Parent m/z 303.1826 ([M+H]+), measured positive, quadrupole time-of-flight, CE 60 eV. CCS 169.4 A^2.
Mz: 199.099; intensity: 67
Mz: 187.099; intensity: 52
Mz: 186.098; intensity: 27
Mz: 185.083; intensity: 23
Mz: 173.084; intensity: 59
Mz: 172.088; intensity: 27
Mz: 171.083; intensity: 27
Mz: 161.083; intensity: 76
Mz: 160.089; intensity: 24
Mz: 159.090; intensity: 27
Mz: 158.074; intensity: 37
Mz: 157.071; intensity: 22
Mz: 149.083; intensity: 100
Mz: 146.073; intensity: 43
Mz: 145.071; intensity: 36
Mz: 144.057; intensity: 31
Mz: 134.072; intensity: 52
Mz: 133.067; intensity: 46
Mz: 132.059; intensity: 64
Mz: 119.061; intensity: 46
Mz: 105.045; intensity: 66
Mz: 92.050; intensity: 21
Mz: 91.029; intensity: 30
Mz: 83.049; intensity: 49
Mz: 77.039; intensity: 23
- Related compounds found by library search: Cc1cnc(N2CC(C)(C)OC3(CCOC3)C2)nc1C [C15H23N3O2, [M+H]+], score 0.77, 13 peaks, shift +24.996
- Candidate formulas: C15H27ClN2O2 (-2.6 ppm), C16H22N4O2 (+3.5 ppm), C10H24F2N4O4 (-4.1 ppm), C13H26N4O2S (-7.7 ppm); 18 CHNOPSFCl formulas within 10 ppm
- Top-ranked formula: C16H22N4O2
- Groups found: nitrile, morpholine
- Which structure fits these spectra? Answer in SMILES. Cc1nnc(N2CC(C)(C)OC3(CCOC3)C2)c(C#N)c1C
